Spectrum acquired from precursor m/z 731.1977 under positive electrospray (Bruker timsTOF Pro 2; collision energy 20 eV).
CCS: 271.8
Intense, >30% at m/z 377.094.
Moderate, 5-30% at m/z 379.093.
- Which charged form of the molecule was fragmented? [2M+Na]+
- What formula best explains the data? C19H18N2O3S
